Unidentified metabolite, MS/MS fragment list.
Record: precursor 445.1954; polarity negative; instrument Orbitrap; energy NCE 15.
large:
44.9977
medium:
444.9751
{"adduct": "[M+HCOO]-", "formula": "C18H24N8O3", "smiles": "n1(C)c(=O)n(C)c(=O)c2c1ncn2CC(O)CN1CCN(c2ncccn2)CC1"}
